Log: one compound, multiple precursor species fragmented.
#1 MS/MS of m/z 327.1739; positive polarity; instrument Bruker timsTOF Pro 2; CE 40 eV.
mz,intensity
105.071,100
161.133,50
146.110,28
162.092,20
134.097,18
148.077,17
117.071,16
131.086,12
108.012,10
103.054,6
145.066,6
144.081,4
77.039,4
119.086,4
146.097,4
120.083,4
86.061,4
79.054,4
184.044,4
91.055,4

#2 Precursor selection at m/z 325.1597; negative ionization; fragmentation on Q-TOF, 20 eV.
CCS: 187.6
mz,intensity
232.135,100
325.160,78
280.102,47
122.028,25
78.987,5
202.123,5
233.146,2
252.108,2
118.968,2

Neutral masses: 326.1666 from 327.1739 as [M+H]+; 326.1670 from 325.1597 as [M-H]-.
Assigned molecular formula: C16H26N2O3S. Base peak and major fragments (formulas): from the [M-H]- precursor, 280.102 C14H18NO3S-, 202.123 C13H16NO-, 122.028 C3H8NO2S-, 78.987 CH3O2S-. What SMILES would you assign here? CN(C)S(=O)(=O)CC(=O)NCCc1ccc(C(C)(C)C)cc1. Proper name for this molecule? N-[2-(4-tert-butylphenyl)ethyl]-2-(dimethylsulfamoyl)acetamide.
